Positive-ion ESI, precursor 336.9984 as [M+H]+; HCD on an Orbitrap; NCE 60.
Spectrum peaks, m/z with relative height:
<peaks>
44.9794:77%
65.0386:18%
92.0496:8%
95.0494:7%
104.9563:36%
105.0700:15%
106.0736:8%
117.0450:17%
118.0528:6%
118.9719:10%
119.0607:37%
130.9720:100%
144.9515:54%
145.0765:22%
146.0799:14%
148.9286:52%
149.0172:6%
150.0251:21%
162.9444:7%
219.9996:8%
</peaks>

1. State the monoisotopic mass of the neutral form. 335.9906
2. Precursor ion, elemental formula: C13H10ClN4OS2+
3. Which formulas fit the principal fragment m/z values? 162.9444 C5H4ClS2+, 144.9515 C5H2ClOS+, 130.9720 C5H4ClS+, 118.9719 C4H4ClS+, 44.9794 CHS+
4. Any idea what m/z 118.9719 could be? C4H4ClS+
5. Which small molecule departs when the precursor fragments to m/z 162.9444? C8H6N4O
6. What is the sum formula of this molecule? C13H9ClN4OS2
7. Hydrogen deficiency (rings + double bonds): 11
8. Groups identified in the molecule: ketone, thioether, benzene ring, thiophene, aryl chloride
9. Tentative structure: O=C(CSc1nnnn1-c1ccccc1)c1ccc(Cl)s1
